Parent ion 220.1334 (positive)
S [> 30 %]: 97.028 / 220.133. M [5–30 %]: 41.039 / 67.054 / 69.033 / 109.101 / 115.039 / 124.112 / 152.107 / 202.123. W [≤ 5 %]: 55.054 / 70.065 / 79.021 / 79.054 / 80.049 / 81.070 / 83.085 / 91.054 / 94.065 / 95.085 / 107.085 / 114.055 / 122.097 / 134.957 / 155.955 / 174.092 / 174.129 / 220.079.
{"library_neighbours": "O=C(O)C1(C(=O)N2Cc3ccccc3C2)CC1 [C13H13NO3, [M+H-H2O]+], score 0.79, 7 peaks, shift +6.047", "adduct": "[M+H-H2O]+", "formula": "C13H19NO3", "precursor_ion": "C13H18NO2+", "groups": "carboxylic acid, amide, pyrrolidine", "smiles": "O=C(O)C1(C(=O)N2CC3CCCCC3C2)CC1", "instrument": "Orbitrap ID-X, MSn scans merged into one pseudo-MS2", "collision_energy": "stepped or merged NCE 20/30/40/60"}
